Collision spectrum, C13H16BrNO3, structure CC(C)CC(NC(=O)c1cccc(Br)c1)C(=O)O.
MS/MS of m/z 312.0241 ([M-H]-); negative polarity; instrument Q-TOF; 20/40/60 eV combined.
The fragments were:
mz,intensity,formula
78.9187,999,Br-
154.9501,27,C6H4Br-
188.1083,102,C12H14NO-
268.0338,403,C12H15BrNO-
312.0238,552,C13H15BrNO3-
CCS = 242.6
